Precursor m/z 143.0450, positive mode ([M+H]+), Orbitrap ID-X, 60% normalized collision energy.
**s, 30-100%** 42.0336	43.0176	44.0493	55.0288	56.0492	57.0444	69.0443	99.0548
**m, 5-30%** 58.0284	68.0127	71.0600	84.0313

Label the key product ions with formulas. 99.0548 C4H7N2O+, 71.0600 C3H7N2+, 69.0443 C3H5N2+, 57.0444 C2H5N2+, 55.0288 C2H3N2+
Neutral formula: C5H6N2O3
Rings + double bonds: 4
Candidate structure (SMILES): C(=O)(O)c1c[nH]c(=O)n1C
